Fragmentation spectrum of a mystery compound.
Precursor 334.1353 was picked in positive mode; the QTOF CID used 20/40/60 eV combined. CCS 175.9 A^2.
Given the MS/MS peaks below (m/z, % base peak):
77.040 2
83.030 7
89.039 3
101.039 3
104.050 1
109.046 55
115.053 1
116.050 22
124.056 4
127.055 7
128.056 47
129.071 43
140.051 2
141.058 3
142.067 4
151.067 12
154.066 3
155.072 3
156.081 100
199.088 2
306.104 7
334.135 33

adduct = [M+H]+
neutral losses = C2H4 (ethylene) to 306.104
formula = C20H16FN3O
smiles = N#Cc1cccc(C2(c3nc(Cc4cccc(F)c4)no3)CCC2)c1
name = 3-(1-{3-[(3-fluorophenyl)methyl]-1,2,4-oxadiazol-5-yl}cyclobutyl)benzonitrile
